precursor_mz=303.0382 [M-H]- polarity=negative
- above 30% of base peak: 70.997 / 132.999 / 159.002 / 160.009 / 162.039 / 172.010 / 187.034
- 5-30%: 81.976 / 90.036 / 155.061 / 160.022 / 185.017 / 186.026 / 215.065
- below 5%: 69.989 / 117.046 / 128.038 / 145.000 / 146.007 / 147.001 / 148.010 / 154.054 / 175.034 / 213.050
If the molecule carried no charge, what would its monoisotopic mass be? 304.0453. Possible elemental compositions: C13H12N4OS2 (+0.7 ppm), C10H13N2O7P (-1.8 ppm), C14H12ClF3O2 (-7.6 ppm); 74 CHNOPSFCl formulas within 10 ppm. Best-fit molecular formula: C13H12N4OS2. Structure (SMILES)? Cc1nnsc1C(=O)Nc1sc2c(c1C#N)CCCC2. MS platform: Bruker timsTOF Pro 2. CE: 60 eV. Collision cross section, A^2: 168.9.
